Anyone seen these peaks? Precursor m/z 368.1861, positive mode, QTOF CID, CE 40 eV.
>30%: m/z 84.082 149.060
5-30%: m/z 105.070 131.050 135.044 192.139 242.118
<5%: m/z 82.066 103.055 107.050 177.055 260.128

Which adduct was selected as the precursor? [M+H]+. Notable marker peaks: 84.082 = tetrahydropyridinium (piperidine type). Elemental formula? C22H25NO4. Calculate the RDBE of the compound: 11. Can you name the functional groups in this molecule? carboxylic acid; amide; benzene ring; piperidine. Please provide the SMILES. Cc1ccc(OC2CCN(C(=O)CCc3ccc(C(=O)O)cc3)CC2)cc1.
